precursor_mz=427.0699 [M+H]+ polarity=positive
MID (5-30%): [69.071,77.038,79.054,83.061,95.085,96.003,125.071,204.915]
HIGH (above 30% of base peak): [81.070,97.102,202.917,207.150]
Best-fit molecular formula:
C18H23BrN2O3S
Write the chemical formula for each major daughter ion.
207.150 C12H19N2O+, 202.917 C6H4BrOS+, 125.071 C6H9N2O+, 97.102 C7H13+, 96.003 C5H4S+, 95.085 C7H11+, 81.070 C6H9+, 69.071 C5H9+
Which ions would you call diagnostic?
77.038 = phenyl
Anyone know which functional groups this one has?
sulfone; benzene ring; aryl bromide
2D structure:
CC1CCC(Cc2nc(C(C)(C)S(=O)(=O)c3ccc(Br)cc3)no2)C1
Instrument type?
Bruker timsTOF Pro 2
CE:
60 eV
Collision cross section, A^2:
193.3
